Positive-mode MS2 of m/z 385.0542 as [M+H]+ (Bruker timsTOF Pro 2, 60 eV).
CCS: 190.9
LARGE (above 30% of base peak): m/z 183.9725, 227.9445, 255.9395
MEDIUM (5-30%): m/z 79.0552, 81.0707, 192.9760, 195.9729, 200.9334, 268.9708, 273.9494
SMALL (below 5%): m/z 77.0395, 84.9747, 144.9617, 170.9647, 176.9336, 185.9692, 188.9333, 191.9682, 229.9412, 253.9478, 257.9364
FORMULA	C17H18Cl2N2O2S
GROUPS	amide, alcohol, benzene ring, thiazole, aryl chloride
SMILES	CN(CC1(O)CCCC1)C(=O)c1csc(-c2ccc(Cl)c(Cl)c2)n1
NAME	2-(3,4-dichlorophenyl)-N-[(1-hydroxycyclopentyl)methyl]-N-methyl-1,3-thiazole-4-carboxamide
